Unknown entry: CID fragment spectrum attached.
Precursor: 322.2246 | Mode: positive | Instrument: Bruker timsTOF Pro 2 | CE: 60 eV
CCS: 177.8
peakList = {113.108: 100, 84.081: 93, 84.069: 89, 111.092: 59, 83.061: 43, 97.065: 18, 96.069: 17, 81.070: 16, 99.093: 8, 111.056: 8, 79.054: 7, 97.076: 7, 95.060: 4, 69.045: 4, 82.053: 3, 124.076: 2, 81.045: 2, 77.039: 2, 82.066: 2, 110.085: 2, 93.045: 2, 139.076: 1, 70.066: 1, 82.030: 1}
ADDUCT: [M+H]+
FORMULA: C16H27N5O2
SMILES: C1(CCNC(=O)N2CCN(CC)C(c3ncc[nH]3)C2)CCCO1
NAME: 4-ethyl-3-(1H-imidazol-2-yl)-N-[2-(oxolan-2-yl)ethyl]piperazine-1-carboxamide
